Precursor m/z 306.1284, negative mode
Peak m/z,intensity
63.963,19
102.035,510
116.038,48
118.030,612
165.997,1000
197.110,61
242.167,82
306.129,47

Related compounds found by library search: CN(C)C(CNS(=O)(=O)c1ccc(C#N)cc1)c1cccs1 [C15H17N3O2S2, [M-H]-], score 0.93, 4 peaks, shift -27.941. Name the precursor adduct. [M-H]-. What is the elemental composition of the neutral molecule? C15H21N3O2S. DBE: 7. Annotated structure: CN(C)C1(CNS(=O)(=O)c2ccc(C#N)cc2)CCCC1. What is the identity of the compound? 4-cyano-N-{[1-(dimethylamino)cyclopentyl]methyl}benzene-1-sulfonamide. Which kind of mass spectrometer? Bruker timsTOF Pro 2. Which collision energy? 40 eV. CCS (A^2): 173.4.
